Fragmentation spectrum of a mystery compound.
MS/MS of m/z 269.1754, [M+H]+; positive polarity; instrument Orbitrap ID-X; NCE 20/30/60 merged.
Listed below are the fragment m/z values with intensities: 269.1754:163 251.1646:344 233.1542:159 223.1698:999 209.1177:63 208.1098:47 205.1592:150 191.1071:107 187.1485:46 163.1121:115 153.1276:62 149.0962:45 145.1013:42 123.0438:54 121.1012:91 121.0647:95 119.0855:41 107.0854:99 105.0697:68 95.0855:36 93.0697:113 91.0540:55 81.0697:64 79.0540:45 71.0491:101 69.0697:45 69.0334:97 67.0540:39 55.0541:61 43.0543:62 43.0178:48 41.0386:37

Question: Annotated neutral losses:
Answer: H2O (water) to 251.1646, H4O2 (two waters) to 233.1542, CH2O2 (formic acid (or H2O + CO)) to 223.1698
Question: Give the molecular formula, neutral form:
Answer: C15H24O4
Question: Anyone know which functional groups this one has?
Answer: carboxylic acid, ketone
Question: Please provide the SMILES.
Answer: C1(C)CCC(C(=O)C(C)C)(C(C)CC(=O)O)CC1=O
Question: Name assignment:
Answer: Acoric acid
